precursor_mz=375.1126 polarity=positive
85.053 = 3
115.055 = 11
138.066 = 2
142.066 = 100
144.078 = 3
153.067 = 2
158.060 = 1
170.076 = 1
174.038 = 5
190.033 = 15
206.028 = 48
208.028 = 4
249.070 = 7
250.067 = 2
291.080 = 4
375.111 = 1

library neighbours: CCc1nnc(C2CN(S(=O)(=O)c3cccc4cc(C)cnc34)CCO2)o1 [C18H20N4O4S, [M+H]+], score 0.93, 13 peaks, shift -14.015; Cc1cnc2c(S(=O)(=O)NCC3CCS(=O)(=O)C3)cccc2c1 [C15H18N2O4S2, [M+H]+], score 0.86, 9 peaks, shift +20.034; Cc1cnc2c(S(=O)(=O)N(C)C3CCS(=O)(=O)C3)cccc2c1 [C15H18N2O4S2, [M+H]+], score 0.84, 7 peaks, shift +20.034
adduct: [M+H]+
formula: C17H18N4O4S
groups: sulfonamide, benzene ring, pyridine, morpholine
smiles: Cc1cnc2c(S(=O)(=O)N3CCOC(c4nnc(C)o4)C3)cccc2c1
instrument: Bruker timsTOF Pro 2
collision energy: 40 eV
ccs: 177.0
